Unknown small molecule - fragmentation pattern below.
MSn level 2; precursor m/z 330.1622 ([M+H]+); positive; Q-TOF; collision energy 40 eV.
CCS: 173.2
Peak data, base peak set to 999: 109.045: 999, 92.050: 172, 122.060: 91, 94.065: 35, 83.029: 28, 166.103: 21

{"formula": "C18H20FN3O2", "smiles": "COc1ncccc1CNC(=O)N(Cc1ccccc1F)C1CC1"}
